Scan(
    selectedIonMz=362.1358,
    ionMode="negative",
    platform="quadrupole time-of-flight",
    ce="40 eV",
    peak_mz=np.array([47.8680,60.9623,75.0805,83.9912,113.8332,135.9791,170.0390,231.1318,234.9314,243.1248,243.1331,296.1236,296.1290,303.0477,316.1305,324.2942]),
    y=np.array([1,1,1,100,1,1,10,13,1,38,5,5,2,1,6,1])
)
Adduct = [M+HCOO]-
Candidate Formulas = C14H21F2N3OS (+0.8 ppm), C15H22F2NO2P (+6.2 ppm), C11H25F2N3OS2 (-9.8 ppm); 41 CHNOPSFCl formulas within 10 ppm
Formula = C14H21F2N3OS
Precursor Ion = C15H22F2N3O3S-
Fragments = 231.1318 C11H17F2N2O-; 170.0390 C6H8N3OS-; 83.9912 C3H2NS-
Smiles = CC(NC(=O)NC(C)C1CCC(F)(F)CC1)c1nccs1
Name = 1-[1-(4,4-difluorocyclohexyl)ethyl]-3-[(1S)-1-(1,3-thiazol-2-yl)ethyl]urea
